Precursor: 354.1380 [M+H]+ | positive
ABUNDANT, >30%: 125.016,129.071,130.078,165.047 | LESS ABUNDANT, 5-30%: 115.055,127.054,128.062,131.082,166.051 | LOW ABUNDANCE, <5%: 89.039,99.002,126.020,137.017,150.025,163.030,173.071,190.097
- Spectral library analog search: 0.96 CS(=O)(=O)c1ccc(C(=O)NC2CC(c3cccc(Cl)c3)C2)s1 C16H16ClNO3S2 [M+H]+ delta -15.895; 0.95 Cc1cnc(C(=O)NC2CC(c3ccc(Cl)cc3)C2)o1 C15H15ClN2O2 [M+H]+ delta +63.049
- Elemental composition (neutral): C20H20ClN3O
- What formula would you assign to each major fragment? 165.047 C10H10Cl+, 130.078 C10H10+, 129.071 C10H9+, 128.062 C10H8+, 127.054 C10H7+, 125.016 C7H6Cl+, 115.055 C9H7+
- What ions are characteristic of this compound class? 125.016 = chlorobenzyl
- Top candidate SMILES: Cc1cccn2c(=O)cc(CNC(c3ccc(Cl)cc3)C3CC3)nc12
- MS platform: Bruker timsTOF Pro 2
- Collision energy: 40 eV
- Collision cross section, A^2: 176.9
